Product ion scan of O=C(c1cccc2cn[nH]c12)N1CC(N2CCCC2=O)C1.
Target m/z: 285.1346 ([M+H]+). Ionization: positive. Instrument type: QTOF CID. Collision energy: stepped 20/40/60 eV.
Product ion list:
strong (>30%): 124.077 [C7H10NO+] 145.041 [C8H5N2O+] 285.135 [C15H17N4O2+]
medium (5-30%): 90.034 [C6H4N+] 96.081 [C6H10N+] 98.061 [C5H8NO+] 117.046 [C7H5N2+] 142.087 200.083 [C11H10N3O+]
weak (<5%): 112.076 [C6H10NO+] 123.093 [C7H11N2+]
